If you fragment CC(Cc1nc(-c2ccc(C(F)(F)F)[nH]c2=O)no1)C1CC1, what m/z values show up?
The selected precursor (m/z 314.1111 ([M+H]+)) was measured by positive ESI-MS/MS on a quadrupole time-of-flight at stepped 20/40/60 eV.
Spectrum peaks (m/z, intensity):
over 30%:
314.1122 [C14H15F3N3O2+]; 204.0388 [C7H5F3N3O+]
5 to 30%:
184.0328; 108.0818; 141.0266; 270.1219 [C13H15F3N3+]; 286.1167 [C13H15F3N3O+]; 111.0813; 229.0594; 83.0868 [C6H11+]; 94.0661; 210.0117 [C8H2F2N3O2+]
